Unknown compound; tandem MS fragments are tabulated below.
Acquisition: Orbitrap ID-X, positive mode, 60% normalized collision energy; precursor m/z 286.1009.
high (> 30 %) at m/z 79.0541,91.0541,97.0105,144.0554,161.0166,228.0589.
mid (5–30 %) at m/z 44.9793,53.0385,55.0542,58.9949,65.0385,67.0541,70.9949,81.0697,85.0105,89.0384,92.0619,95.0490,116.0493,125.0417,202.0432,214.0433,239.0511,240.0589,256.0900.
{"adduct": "[M+H]+", "neutral_losses": "CH2O (formaldehyde) to 256.0900", "formula": "C15H15N3OS", "groups": "benzene ring; pyrazole; thiazole", "smiles": "c1ccc2c(-c3nc(C4CCOCC4)cs3)n[nH]c2c1"}
